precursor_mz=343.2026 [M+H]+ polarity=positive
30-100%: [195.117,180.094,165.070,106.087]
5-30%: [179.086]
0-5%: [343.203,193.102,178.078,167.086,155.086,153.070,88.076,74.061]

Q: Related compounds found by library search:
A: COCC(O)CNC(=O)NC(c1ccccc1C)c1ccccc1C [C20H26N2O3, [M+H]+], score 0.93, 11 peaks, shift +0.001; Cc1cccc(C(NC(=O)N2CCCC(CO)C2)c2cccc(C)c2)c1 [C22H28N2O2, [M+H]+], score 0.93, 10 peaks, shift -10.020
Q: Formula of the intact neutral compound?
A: C20H26N2O3
Q: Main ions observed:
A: 195.117 C15H15+, 180.094 C14H12+, 179.086 C14H11+, 178.078 C14H10+, 106.087 C4H12NO2+
Q: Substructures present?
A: alcohol; methoxy; urea; benzene ring
Q: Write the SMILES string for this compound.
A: COCC(O)CNC(=O)NC(c1cccc(C)c1)c1cccc(C)c1
Q: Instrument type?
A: Bruker timsTOF Pro 2
Q: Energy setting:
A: stepped 20/40/60 eV
Q: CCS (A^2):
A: 189.7
